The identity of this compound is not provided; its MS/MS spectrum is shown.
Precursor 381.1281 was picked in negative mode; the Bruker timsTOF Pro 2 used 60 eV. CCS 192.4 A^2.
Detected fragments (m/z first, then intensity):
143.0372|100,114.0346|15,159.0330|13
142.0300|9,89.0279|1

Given [M-H]-, one obtains M = 381.1281 + 1.0073 = 382.1354 Da.
Taking C21H22N2O3S from the 125 candidates at 10 ppm (+0.7 ppm error, RDBE 12).
With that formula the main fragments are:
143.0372 C9H5NO-, loss of C12H16NO2S
142.0300 C9H4NO-, loss of C12H17NO2S
114.0346 C8H4N-, loss of C13H17NO3S
Observed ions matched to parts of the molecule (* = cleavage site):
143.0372 *c1ccc2[nH]c(=O)ccc2c1
142.0300 *c1ccc2[nH]c(=O)ccc2c1
It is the C21H22N2O3S compound drawn as O=c1ccc2cc(S(=O)(=O)N3CCCCC3Cc3ccccc3)ccc2[nH]1.
